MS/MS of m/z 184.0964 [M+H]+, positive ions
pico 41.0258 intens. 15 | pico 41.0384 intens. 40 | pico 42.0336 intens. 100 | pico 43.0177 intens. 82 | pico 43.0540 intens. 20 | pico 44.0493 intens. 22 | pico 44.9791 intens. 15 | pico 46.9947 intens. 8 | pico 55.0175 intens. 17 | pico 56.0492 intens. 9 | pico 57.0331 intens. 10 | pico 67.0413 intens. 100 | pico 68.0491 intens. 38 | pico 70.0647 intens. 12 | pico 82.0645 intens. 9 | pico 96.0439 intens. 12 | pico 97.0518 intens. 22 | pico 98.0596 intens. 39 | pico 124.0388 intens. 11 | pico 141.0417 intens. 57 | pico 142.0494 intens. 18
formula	C9H13NO3
smiles	Cc1nc(CC(C)C)oc1C(=O)O
name	4-methyl-2-(2-methylpropyl)-1,3-oxazole-5-carboxylic acid
instrument	Orbitrap ID-X
collision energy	NCE 60%
